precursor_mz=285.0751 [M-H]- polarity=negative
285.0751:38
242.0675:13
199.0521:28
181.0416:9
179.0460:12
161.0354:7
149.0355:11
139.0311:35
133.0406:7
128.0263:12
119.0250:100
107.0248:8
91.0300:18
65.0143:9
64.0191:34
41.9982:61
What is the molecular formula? C9H11FN6O4. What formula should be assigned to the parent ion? C9H10FN6O4-. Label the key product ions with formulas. 199.0521 C8H8FN2O3-, 139.0311 C6H4FN2O-, 128.0263 C4H3FN3O-, 65.0143 C3HN2-, 41.9982 CNO-. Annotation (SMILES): [N-]=[N+]=NC1C(CO)OC(n2cc(F)c(N)nc2=O)C1O. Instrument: Orbitrap ID-X, MSn scans merged into one pseudo-MS2. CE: NCE 15/20/40/60 merged.
